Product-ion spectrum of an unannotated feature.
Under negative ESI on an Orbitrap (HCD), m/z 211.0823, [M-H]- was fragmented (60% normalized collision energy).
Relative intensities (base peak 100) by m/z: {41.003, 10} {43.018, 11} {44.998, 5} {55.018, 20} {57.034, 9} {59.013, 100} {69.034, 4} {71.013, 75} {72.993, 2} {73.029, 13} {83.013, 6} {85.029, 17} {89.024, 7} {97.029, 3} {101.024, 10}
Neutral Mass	212.0896
Precursor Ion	C7H15O7-
Formula	C7H16O7
Rdbe	0
Class	Organic oxygen compounds > Organooxygen compounds
Np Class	Carbohydrates > Saccharides > Monosaccharides
Groups	alcohol
Smiles	OCC(O)C(O)C(O)C(O)C(O)CO
Name	Perseitol
Reported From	Scurrula fusca
